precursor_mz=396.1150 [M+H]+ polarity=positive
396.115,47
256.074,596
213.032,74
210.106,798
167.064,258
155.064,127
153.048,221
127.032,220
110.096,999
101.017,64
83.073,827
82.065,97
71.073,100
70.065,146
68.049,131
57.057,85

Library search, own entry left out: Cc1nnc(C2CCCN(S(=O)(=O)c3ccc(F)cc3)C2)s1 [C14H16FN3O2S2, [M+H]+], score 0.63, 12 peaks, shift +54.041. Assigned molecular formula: C18H22ClN3O3S. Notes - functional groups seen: ester; methoxy; tertiary amine; benzene ring; piperidine; aryl chloride. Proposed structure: COC(=O)c1ccc(OCCN2CCCC(c3nnc(C)s3)C2)c(Cl)c1. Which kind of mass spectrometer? Orbitrap ID-X. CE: NCE 45.
